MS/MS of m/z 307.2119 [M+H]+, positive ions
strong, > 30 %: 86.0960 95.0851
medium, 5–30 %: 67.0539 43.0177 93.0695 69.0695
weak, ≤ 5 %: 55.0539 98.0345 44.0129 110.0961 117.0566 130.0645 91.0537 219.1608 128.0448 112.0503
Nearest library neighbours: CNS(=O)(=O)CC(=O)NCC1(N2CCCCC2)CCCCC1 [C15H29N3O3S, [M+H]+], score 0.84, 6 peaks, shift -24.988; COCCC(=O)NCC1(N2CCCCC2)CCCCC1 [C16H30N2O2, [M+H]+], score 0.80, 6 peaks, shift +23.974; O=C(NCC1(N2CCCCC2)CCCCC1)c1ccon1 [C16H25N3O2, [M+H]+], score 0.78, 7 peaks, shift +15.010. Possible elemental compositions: C15H30O6 (+1.3 ppm), C16H34OS2 (-1.6 ppm), C16H26N4O2 (-3.1 ppm); 6 CHNOPSFCl formulas within 5 ppm. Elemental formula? C16H26N4O2. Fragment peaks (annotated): 95.0851 C7H11+; 86.0960 C5H12N+; 67.0539 C5H7+. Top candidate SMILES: Cc1nc(C(=O)NCC2(N3CCCCC3)CCCCC2)no1. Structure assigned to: 5-methyl-N-{[1-(piperidin-1-yl)cyclohexyl]methyl}-1,2,4-oxadiazole-3-carboxamide. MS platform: Orbitrap ID-X. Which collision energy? NCE 60%.
